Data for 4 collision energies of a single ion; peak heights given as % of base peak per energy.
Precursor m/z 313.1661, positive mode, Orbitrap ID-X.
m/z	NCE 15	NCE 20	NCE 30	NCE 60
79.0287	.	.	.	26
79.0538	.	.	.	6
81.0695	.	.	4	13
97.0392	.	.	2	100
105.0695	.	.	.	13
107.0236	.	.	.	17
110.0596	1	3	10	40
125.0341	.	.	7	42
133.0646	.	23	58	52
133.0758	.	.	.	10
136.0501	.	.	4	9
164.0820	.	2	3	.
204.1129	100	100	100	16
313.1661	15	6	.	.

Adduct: [M+H]+
Main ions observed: 204.1129 C11H14N3O+, 133.0646 C9H9O+, 110.0596 C6H8NO+, 107.0236 C5H3N2O+, 81.0695 C6H9+, 79.0287 C4H3N2+
Formula: C17H20N4O2
Name: 2-(4-{[(3-methylpyridin-4-yl)oxy]methyl}piperidine-1-carbonyl)pyrazine
Structural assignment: Cc1cnccc1OCC1CCN(C(=O)c2cnccn2)CC1
